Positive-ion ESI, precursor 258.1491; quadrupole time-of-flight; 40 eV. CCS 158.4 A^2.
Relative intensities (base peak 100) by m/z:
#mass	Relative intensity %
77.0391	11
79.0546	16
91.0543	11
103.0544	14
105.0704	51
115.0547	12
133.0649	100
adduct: [M+H-NH3]+
formula: C16H22N2O2
smiles: CCc1ccccc1C(=O)NC1(C(N)=O)CCCCC1
